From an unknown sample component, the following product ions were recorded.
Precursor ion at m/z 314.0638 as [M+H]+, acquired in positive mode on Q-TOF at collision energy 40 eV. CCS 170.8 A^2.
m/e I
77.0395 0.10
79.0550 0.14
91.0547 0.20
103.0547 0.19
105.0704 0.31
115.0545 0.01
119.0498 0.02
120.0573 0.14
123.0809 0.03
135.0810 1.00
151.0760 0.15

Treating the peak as [M+H]+ leaves a neutral of 314.0638 - 1.0073 = 313.0565 Da.
Of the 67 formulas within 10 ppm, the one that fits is C12H15N3O3S2 (+3.3 ppm, RDBE 7).
The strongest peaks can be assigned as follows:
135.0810 C9H11O+, loss of C3H5N3O2S2
123.0809 C8H11O+, loss of C4H5N3O2S2
105.0704 C8H9+, loss of C4H7N3O3S2
103.0547 C8H7+, loss of C4H9N3O3S2
91.0547 C7H7+, loss of C5H9N3O3S2
77.0395 C6H5+, loss of C6H11N3O3S2; phenyl
Putative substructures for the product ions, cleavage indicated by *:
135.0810 *c1cc(C)c(OC)cc1C
105.0704 *c1cc(C)c(*)cc1C
103.0547 *c1cc(C)c(*)cc1C
With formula C12H15N3O3S2, the structure that explains the spectrum is n1nc(C)sc1NS(=O)(=O)c1cc(C)c(OC)cc1C.
